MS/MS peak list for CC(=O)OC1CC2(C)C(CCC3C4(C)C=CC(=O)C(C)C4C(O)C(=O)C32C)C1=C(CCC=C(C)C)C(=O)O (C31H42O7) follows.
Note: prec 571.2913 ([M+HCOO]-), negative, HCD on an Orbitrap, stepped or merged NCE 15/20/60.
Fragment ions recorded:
57.0343|5 (C3H5O-), 59.0135|55 (C2H3O2-), 87.0449|10 (C4H7O2-), 121.0655|35 (C8H9O-), 123.0812|5 (C8H11O-)
135.0448|5 (C8H7O2-), 173.0603|5 (C11H9O2-), 187.0758|6 (C12H11O2-), 187.1488|6 (C14H19-), 188.0477|7 (C11H8O3-)
189.0551|6 (C11H9O3-), 190.0627|5 (C11H10O3-), 191.0709|8 (C11H11O3-), 203.0706|40 (C12H11O3-), 391.2257|19 (C26H31O3-)
409.2371|13 (C26H33O4-), 421.2727|17 (C28H37O3-), 465.2626|35 (C29H37O5-), 481.2943|17 (C30H41O5-), 525.2839|100 (C31H41O7-)
